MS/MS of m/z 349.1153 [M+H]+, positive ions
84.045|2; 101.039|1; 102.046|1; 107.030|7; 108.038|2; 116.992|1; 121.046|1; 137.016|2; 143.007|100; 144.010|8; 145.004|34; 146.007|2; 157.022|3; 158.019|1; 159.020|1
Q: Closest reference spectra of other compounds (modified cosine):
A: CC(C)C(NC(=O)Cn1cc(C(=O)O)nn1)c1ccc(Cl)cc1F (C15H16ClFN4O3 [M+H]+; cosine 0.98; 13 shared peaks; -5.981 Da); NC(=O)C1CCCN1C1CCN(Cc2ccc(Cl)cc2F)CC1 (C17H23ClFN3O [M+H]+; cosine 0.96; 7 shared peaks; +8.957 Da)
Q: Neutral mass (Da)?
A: 348.1075
Q: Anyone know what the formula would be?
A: C15H22ClFN2O2S
Q: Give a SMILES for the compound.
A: CC(C)C(NC(=O)NCC(C)S(C)=O)c1ccc(Cl)cc1F
Q: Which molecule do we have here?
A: 1-[1-(4-chloro-2-fluorophenyl)-2-methylpropyl]-3-(2-methanesulfinylpropyl)urea
Q: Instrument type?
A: Bruker timsTOF Pro 2
Q: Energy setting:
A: 60 eV
Q: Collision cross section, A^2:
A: 179.2
